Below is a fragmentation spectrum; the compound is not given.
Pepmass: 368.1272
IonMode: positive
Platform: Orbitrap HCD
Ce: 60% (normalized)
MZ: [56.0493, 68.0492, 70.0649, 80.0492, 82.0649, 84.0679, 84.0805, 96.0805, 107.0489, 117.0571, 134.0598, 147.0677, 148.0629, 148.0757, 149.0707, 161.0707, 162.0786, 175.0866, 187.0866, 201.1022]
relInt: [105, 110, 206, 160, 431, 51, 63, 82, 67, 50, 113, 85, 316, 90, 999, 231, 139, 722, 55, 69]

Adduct [M+H]+ -> M = 368.1272 - 1.0073 = 367.1199 Da
Elemental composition C16H21N3O5S (-0.7 ppm, RDBE 8), picked from 50 formulas within 5 ppm.
Can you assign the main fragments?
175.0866 C10H11N2O+, loss of C6H11NO4S
162.0786 C9H10N2O+, loss of C7H12NO4S
161.0707 C9H9N2O+, loss of C7H13NO4S
149.0707 C8H9N2O+, loss of C8H13NO4S
148.0629 C8H8N2O+, loss of C8H14NO4S
134.0598 C8H8NO+, loss of C8H14N2O4S
82.0649 C5H8N+, loss of C11H14N2O5S
80.0492 C5H6N+, loss of C11H16N2O5S
70.0649 C4H8N+, loss of C12H14N2O5S
Each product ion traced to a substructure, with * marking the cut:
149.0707 *N(*)c1nc2cc(C)ccc2o1
148.0629 *N(*)c1nc2cc(C)ccc2o1
134.0598 *c1nc2cc(C)ccc2o1
Confirmed: Cc1ccc2oc(N3CCN(CCS(=O)(=O)CC(=O)O)CC3)nc2c1 (C16H21N3O5S).
